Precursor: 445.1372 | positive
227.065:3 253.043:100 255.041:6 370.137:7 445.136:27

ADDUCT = [M+H]+
FORMULA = C21H24N4O3S2
PRECURSOR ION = C21H25N4O3S2+
FRAGMENTS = 253.043 C14H9N2OS+, 227.065 C13H11N2S+
SMILES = CS(=O)(=O)N1CCC(CNC(=O)c2cn(-c3ccccc3)nc2-c2cccs2)CC1
INSTRUMENT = Bruker timsTOF Pro 2
COLLISION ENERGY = 20 eV
CCS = 204.6
